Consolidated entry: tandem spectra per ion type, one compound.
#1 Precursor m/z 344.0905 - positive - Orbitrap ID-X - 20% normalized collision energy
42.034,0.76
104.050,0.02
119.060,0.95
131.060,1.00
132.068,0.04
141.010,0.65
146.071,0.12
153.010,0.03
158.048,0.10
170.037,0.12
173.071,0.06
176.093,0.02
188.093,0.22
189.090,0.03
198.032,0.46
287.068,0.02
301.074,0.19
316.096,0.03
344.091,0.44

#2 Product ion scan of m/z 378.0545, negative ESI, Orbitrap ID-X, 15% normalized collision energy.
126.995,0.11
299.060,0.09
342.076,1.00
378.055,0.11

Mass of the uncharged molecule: 343.0832 from 344.0905 as [M+H]+; 343.0851 from 378.0545 as [M+Cl]-.
FORMULA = C16H14ClN5O2
FRAGMENTS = from the [M+Cl]- precursor, 342.076 C16H13ClN5O2-; 126.995 C6H4ClO-
SMILES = O=C(COc1ccc(Cl)cc1)NCc1nnnn1-c1ccccc1
